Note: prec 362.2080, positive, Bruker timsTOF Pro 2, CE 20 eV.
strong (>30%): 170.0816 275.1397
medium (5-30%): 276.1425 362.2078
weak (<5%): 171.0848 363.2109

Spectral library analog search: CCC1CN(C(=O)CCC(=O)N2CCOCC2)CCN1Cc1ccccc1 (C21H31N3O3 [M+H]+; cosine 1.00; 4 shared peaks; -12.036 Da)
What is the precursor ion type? [M+H]+
Proposed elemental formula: C19H27N3O4
Give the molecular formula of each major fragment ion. 275.1397 C15H19N2O3+, 170.0816 C8H12NO3+
What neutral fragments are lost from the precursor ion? C4H9NO (morpholine) to 275.1397
Groups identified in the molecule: amide, phenol, tertiary amine, benzene ring, piperazine, morpholine
Which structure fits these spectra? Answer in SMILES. O=C(CCC(=O)N1CCN(Cc2cccc(O)c2)CC1)N1CCOCC1
